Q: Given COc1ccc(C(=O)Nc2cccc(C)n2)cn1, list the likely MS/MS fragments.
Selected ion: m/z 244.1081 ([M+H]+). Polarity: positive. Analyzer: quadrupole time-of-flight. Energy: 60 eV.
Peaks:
Ion m/z,Rel. Int.,Annotation
65.0264,8,C4H3N+
65.0394,8,
66.0103,14,
68.0497,6,C4H6N+
79.0184,6,C5H3O+
80.0497,12,C5H6N+
81.0339,11,
92.0500,15,C6H6N+
93.0212,100,C5H3NO+
95.0133,54,
108.0447,36,C6H6NO+
136.0399,20,C7H6NO2+
CCS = 154.4
